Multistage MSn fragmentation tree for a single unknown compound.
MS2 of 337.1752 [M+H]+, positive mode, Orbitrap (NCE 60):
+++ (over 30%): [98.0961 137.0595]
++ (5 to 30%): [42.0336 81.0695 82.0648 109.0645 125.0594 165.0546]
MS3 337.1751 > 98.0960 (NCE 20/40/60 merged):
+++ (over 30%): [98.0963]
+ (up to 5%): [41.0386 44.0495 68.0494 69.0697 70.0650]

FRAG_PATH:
C17H25N2O5+ -(C11H13NO5)-> C6H12N+
1. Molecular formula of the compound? C17H24N2O5
2. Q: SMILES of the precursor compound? COC(=O)N1CCC(CNC(=O)COc2cccc(OC)c2)CC1
